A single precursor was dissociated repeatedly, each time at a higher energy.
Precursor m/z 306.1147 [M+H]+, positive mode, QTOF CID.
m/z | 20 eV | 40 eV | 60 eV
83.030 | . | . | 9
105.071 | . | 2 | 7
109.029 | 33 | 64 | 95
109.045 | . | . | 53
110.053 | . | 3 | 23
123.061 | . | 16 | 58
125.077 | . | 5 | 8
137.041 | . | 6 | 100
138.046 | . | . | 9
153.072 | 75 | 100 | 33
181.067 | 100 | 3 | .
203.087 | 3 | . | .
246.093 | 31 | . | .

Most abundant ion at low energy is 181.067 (C10H10FO2+); at high energy it is 137.041 (C8H6FO+).
fragments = 246.093 C14H13FNO2+, 181.067 C10H10FO2+, 153.072 C9H10FO+, 137.041 C8H6FO+, 123.061 C8H8F+, 110.053 C7H7F+, 109.045 C7H6F+
formula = C16H16FNO4
smiles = COC(=O)C(NC(=O)c1ccc(C)o1)c1ccc(F)c(C)c1
